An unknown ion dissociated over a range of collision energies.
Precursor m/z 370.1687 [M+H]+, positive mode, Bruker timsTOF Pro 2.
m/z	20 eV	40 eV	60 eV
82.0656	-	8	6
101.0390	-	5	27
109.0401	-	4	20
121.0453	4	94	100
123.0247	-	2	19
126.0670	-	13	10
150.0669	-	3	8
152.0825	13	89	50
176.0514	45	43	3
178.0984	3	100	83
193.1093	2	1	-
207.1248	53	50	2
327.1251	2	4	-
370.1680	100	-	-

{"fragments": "176.0514 C10H7FNO+; 109.0401 C5H5N2O+", "formula": "C19H20FN5O2", "name": "2-(4-{[5-(4-fluorophenyl)-1,3-oxazol-2-yl]methyl}piperazin-1-yl)-4-methoxypyrimidine", "smiles": "COc1ccnc(N2CCN(Cc3ncc(-c4ccc(F)cc4)o3)CC2)n1"}
